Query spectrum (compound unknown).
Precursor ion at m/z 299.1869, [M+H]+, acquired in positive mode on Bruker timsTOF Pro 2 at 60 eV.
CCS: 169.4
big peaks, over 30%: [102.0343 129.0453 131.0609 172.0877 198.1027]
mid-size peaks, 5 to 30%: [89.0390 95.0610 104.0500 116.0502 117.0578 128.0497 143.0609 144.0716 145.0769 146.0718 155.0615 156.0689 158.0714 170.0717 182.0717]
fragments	198.1027 C12H12N3+, 182.0717 C11H8N3+, 172.0877 C10H10N3+, 170.0717 C10H8N3+, 155.0615 C10H7N2+, 146.0718 C8H8N3+, 131.0609 C8H7N2+, 129.0453 C8H5N2+
formula	C17H22N4O
groups	tertiary amine, aniline nitrogen, benzene ring, piperazine
smiles	c1ccc2c(N3CCN(CC4CCOC4)CC3)nncc2c1
